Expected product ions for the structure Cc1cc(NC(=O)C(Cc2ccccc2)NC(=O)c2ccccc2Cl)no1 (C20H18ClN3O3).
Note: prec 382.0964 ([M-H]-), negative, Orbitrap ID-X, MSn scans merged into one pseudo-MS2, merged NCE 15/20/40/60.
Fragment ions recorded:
(213.053 | 999)
(304.107 | 803) [C18H14N3O2-]
(346.118 | 419) [C20H16N3O3-]
(97.040 | 397) [C4H5N2O-]
(158.048 | 388)
(149.003 | 359) [C8H4ClN-]
(108.020 | 342)
(382.094 | 255) [C20H17ClN3O3-]
(157.040 | 244)
(340.084 | 224) [C18H15ClN3O2-]
(284.047 | 218)
(226.097 | 202)
